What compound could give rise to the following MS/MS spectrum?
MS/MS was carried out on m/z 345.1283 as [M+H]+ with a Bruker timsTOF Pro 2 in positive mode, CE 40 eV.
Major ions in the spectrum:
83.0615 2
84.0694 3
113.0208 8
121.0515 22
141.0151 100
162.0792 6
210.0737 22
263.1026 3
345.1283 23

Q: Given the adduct [M+H]+, what is the neutral mass? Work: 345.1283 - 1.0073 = 344.1210 Da.
Exam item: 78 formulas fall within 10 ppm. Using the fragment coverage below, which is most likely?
C13H15F3N6O2 +0.5 ppm, 100%
C11H20N8OS2 +2.5 ppm, 100%
C16H14F2N6O +3.8 ppm, 100%
C10H17ClN10O2 -4.1 ppm, 100%
Coverage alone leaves C16H14F2N6O and C13H15F3N6O2 tied. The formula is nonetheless C16H14F2N6O (+3.8 ppm, RDBE 12).
Which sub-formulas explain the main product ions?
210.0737 C11H10F2NO+, loss of C5H5N5
141.0151 C7H3F2O+, loss of C9H12N6
Give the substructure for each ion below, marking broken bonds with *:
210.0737 *CCN(CC*)C(=O)c1ccc(F)c(F)c1
141.0151 *C(=O)c1ccc(F)c(F)c1
Structure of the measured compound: 1-(3,4-difluorobenzoyl)-4-{[1,2,4]triazolo[4,3-b]pyridazin-6-yl}piperazine, C16H14F2N6O, O=C(c1ccc(F)c(F)c1)N1CCN(c2ccc3nncn3n2)CC1.
